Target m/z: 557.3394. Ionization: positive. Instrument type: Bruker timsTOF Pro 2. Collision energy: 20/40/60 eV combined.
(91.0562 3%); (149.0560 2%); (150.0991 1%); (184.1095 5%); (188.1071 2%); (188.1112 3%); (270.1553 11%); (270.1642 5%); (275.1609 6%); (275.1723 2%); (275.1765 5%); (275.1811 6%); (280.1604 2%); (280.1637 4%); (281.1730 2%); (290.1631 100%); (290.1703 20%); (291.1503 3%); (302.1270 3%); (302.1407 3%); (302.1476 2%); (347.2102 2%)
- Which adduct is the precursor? [2M+Na]+
- Monoisotopic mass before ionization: 267.1747
- Proposed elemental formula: C14H22FN3O
- Give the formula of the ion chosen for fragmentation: C28H44F2N6NaO2+
- Major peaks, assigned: 270.1553 C14H21N3NaO+
- Structure, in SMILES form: Cn1cc(C(C)(C)C(=O)N2CCCC(C)(F)C2)cn1
- Compound: 1-(3-fluoro-3-methylpiperidin-1-yl)-2-methyl-2-(1-methyl-1H-pyrazol-4-yl)propan-1-one
